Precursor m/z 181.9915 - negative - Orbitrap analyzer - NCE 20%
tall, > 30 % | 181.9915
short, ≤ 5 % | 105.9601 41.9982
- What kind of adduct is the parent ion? [M-H]-
- Based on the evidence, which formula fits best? C7H5NO3S
- What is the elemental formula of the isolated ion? C7H4NO3S-
- Please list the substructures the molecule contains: lactam; sulfonamide; benzene ring
- SMILES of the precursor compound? S1(=O)(=O)NC(=O)c2ccccc21
- Any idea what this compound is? saccharin
